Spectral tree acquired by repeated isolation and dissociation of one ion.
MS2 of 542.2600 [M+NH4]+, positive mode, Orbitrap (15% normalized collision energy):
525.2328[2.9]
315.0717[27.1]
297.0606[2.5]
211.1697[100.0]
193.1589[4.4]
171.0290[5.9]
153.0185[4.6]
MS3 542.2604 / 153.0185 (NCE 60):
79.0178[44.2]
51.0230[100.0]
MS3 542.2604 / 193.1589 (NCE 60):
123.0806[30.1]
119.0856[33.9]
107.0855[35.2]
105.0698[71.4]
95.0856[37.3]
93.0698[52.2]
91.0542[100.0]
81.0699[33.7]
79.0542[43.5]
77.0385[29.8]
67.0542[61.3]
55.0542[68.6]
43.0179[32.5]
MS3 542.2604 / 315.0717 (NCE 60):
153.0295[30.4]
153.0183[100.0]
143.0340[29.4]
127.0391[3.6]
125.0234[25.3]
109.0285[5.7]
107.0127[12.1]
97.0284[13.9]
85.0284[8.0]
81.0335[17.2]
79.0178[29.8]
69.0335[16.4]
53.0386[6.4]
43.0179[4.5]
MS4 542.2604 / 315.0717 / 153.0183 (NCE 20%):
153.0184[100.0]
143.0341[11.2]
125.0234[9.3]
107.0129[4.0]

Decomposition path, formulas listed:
C26H40NO11+, minus C19H35NO7 gives C7H5O4+
C26H40NO11+, minus C13H19NO10 gives C13H21O+
C26H40NO11+, minus C13H25NO2 gives C13H15O9+, minus C6H10O5 gives C7H5O4+
1. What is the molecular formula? C26H36O11
2. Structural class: Fatty Acyls / Fatty acyl glycosides
3. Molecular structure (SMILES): CC1=CC(=O)CC(C)(C)C1CCC(C)OC1OC(COC(=O)c2cc(O)c(O)c(O)c2)C(O)C(O)C1O
